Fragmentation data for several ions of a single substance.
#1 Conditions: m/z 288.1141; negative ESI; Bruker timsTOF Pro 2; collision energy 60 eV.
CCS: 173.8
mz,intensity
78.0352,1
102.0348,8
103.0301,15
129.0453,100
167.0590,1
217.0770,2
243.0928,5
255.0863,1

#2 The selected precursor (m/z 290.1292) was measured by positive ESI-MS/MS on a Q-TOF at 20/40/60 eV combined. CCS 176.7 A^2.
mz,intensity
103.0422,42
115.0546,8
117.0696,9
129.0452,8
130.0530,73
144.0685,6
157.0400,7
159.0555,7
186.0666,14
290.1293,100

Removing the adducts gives 289.1214 from 288.1141 as [M-H]-; 289.1219 from 290.1292 as [M+H]+.
Molecular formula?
C18H15N3O
Assign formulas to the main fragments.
from the [M-H]- precursor, 129.0453 C8H5N2-
SMILES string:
O=C(NC1CC1c1ccccc1)c1ccnc2ccncc12
